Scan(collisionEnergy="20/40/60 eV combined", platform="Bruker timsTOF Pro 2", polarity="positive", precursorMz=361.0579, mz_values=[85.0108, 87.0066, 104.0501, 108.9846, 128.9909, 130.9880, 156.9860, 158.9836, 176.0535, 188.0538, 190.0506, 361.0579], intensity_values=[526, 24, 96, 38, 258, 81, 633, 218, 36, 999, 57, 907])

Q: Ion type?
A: [M+H]+
Q: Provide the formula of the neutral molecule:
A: C18H14ClFN2OS
Q: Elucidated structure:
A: O=C(NCCc1csc(-c2ccccc2)n1)c1cccc(Cl)c1F
